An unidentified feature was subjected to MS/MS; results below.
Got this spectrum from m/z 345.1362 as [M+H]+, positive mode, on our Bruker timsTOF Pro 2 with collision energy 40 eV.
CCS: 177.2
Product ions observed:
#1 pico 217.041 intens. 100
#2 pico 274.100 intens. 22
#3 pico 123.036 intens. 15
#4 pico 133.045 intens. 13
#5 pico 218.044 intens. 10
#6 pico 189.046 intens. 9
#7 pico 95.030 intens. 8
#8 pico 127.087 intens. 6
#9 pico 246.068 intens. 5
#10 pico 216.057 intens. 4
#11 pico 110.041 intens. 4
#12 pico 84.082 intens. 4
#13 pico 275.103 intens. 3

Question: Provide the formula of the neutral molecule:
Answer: C17H17FN4O3
Question: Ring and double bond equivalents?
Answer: 11
Question: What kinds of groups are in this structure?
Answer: amide; lactam; benzene ring; aryl fluoride
Question: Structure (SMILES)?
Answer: CC1C(=O)NCCCN1C(=O)c1ccc(=O)n(-c2ccc(F)cc2)n1
